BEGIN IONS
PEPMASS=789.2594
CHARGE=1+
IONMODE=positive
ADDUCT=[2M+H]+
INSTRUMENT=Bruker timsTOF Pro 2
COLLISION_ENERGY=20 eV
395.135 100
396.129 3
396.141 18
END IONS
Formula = C20H18N4O5
